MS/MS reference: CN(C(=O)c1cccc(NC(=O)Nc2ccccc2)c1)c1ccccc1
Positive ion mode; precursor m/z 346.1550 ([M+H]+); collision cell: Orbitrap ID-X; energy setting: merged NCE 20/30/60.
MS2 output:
146.0233:100 253.0972:96 94.0649:61 239.0816:43 346.1547:43 106.0647:17 134.0598:12 136.0389:7
